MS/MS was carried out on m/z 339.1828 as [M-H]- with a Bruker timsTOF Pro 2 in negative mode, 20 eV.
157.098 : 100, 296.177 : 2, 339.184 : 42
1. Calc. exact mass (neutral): 340.1899
2. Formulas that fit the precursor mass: C19H24N4O2 (+0.4 ppm), C14H25ClN8 (+3.0 ppm), C15H32O6S (-5.5 ppm); 36 CHNOPSFCl formulas within 10 ppm
3. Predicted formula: C19H24N4O2
4. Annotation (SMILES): O=C(NCc1ccc(Nc2ccncc2)cc1)NCC1CCOCC1
